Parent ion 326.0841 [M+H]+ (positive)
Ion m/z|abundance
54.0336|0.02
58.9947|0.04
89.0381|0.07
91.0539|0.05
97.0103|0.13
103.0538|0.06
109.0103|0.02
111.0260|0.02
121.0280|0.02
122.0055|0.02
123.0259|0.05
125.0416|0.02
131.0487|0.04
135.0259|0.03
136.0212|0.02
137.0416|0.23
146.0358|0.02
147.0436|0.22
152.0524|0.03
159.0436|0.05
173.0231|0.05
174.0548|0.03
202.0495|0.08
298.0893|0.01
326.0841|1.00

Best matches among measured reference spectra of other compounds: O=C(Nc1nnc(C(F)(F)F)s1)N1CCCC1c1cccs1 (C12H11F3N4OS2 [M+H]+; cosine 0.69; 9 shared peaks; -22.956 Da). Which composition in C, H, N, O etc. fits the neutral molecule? C18H15NO3S. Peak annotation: 202.0495 C11H8NO3+, 173.0231 C10H5O3+, 147.0436 C9H7O2+, 137.0416 C8H9S+, 131.0487 C9H7O+, 123.0259 C7H7S+, 103.0538 C8H7+, 97.0103 C5H5S+. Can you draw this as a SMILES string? O=C(c1cc(=O)c2ccccc2o1)N1CCC(c2cccs2)C1. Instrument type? Orbitrap ID-X. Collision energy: stepped or merged NCE 20/45/60.
